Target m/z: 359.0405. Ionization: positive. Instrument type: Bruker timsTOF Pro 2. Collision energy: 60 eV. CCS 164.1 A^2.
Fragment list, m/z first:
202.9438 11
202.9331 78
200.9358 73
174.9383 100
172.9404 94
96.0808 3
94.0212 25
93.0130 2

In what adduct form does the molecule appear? [M+H]+
Best-fit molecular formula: C14H16BrFN2O3
Putative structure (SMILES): NC(=O)CC1(O)CCCN(C(=O)c2cccc(F)c2Br)C1
